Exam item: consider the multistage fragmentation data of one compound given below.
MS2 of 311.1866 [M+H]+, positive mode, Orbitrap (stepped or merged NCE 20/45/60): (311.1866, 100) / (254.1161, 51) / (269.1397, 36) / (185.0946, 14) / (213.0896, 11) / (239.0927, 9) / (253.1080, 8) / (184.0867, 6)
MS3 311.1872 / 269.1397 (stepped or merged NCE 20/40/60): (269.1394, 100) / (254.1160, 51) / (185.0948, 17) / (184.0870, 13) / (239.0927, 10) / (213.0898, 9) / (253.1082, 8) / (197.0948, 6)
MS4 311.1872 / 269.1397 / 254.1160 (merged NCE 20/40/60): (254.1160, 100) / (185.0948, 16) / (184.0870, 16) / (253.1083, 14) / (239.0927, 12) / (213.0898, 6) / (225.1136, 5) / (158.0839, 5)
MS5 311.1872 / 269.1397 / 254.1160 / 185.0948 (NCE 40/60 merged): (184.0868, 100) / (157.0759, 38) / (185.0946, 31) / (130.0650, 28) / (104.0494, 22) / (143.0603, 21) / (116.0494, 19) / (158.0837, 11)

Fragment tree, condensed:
C18H23N4O+, minus C3H6 gives C15H17N4O+, minus CH3 gives C14H14N4O+, minus C3H3NO gives C11H11N3+
Question: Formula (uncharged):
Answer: C18H22N4O
Question: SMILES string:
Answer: COc1ccccc1-c1c(C)nn2c(NC(C)C)cc(C)nc12
